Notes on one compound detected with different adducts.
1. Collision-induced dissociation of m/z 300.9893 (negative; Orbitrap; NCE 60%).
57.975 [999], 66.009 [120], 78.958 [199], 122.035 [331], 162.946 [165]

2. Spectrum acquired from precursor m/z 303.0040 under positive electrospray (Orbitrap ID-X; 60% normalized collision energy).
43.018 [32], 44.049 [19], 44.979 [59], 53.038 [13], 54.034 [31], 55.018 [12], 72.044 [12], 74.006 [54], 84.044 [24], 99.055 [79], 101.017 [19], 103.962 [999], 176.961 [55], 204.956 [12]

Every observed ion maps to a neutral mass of 301.9966 from 300.9893 as [M-H]-; 301.9967 from 303.0040 as [M+H]+.
- So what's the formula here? C9H10N4O2S3
- Write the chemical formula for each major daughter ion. from the [M-H]- precursor, 162.946 C3H3N2S3-; 57.975 CNS-
- Assigned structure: S(CC(=O)Nc1cc(C)on1)c1nc(SC)ns1
